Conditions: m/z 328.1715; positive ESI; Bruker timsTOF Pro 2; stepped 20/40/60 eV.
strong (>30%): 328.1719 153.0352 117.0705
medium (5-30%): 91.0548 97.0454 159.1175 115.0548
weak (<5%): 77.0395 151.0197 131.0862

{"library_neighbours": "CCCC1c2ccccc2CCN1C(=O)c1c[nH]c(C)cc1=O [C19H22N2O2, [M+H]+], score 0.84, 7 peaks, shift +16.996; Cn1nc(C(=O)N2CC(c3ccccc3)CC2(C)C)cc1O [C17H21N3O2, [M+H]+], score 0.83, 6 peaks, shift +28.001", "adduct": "[M+H]+", "neutral_mass": "327.1635", "formula": "C20H22FNO2", "fragments": "153.0352 C8H6FO2+; 151.0197 C8H4FO2+; 97.0454 C6H6F+; 91.0548 C7H7+", "rdbe": "10", "smiles": "CC1(C)CC(c2ccccc2)CN1Cc1ccc(F)cc1C(=O)O"}
